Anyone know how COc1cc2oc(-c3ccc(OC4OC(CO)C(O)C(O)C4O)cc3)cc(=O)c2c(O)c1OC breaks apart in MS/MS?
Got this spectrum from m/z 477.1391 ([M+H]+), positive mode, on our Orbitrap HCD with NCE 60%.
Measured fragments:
peak 108.021 3 C6H4O2+, peak 119.049 4 C8H7O+, peak 136.015 4, peak 154.026 3, peak 226.063 6, peak 254.057 100 C15H10O4+, peak 270.052 2 C15H10O5+, peak 271.060 3 C15H11O5+, peak 282.053 99 C16H10O5+, peak 299.056 4 C16H11O6+, peak 300.063 23 C16H12O6+, peak 315.087 35 C17H15O6+
